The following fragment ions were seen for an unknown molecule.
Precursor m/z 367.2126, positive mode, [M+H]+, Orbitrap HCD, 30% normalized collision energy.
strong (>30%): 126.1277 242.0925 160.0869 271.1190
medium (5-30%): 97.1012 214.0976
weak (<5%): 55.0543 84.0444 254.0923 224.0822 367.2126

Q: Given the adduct [M+H]+, what is the neutral mass? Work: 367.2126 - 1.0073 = 366.2053 Da.
Mass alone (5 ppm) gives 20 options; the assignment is C21H26N4O2, error -0.7 ppm, RDBE 11.
Reading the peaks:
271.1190 C14H15N4O2+, loss of C7H12
242.0925 C13H12N3O2+, loss of C8H15N
214.0976 C12H12N3O+, loss of C9H15NO
160.0869 C9H10N3+, loss of C12H17NO2
126.1277 C8H16N+, loss of C13H11N3O2
97.1012 C7H13+, loss of C14H14N4O2
55.0543 C4H7+, loss of C17H20N4O2
Fragment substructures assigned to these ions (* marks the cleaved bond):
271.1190 *N1CC(C(=O)Nc2cn[nH]c2-c2ccccc2)CC1=O
242.0925 *C(=O)CC(*)C(=O)Nc1cn[nH]c1-c1ccccc1
160.0869 *Nc1cn[nH]c1-c1ccccc1
126.1277 *CN(*)C1CCC(C)CC1
With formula C21H26N4O2, the structure that explains the spectrum is CC1CCC(N2CC(C(=O)Nc3cn[nH]c3-c3ccccc3)CC2=O)CC1.
